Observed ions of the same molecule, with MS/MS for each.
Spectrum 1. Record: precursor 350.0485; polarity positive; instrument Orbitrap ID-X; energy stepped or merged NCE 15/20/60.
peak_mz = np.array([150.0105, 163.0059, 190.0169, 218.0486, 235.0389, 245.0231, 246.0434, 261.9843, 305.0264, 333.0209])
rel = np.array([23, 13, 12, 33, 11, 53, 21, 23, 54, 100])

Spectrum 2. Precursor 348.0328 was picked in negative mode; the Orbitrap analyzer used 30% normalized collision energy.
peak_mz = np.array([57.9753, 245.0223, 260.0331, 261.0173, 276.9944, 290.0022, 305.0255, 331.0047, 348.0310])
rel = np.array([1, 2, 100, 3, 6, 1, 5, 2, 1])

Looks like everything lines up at 349.0412 from 350.0485 as [M+H]+, 349.0401 from 348.0328 as [M-H]- neutral.
Q: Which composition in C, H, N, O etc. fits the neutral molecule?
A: C14H12ClN5O2S
Q: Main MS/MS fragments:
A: from the [M+H]+ precursor, 333.0209 C14H10ClN4O2S+; 305.0264 C13H10ClN4OS+; 261.9843 C11H5ClN3OS+; 245.0231 C11H6ClN4O+
Q: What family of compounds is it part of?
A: Organoheterocyclic compounds > Azoles > Pyrazoles
Q: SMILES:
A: CC(Sc1nc2c(cnn2-c2cccc(Cl)c2)c(=O)[nH]1)C(N)=O
Q: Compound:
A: HS38
